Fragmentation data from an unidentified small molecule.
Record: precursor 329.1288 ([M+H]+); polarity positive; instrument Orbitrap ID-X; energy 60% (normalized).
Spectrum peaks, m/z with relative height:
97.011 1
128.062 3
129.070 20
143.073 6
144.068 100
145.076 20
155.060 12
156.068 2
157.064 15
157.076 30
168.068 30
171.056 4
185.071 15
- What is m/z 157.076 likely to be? C10H9N2+
- Empirical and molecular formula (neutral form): C21H16N2O2
- Give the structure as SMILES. O=C(COc1cccc2ccccc12)Nc1cccc2cccnc12
